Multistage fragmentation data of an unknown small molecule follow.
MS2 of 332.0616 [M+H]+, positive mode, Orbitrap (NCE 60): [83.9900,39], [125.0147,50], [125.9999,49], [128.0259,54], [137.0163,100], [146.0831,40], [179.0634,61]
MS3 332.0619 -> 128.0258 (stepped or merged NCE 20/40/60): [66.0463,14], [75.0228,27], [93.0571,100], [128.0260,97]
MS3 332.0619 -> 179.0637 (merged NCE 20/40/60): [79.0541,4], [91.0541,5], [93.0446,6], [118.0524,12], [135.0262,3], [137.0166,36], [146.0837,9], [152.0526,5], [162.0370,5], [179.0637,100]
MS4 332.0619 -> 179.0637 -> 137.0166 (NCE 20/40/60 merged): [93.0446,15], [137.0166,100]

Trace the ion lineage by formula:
C16H15ClN3OS+ -(C10H8N2OS)-> C6H7ClN+
C16H15ClN3OS+ -(C7H4ClNO)-> C9H11N2S+ -(C3H6)-> C6H5N2S+
{"formula": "C16H14ClN3OS", "smiles": "N#Cc1c(NC(=O)Nc2cccc(Cl)c2)sc2c1CCCC2"}
